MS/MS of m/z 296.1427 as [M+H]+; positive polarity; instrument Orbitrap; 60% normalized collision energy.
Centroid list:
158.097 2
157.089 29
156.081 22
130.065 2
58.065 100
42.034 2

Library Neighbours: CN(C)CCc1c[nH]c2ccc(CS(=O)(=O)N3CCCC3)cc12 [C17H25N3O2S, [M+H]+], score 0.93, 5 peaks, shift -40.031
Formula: C14H21N3O2S
Class: Indoles and derivatives / Tryptamines and derivatives
Groups: tertiary amine; sulfonamide; benzene ring; indole
Smiles: CNS(=O)(=O)Cc1ccc2[nH]cc(CCN(C)C)c2c1
Name: sumatriptan
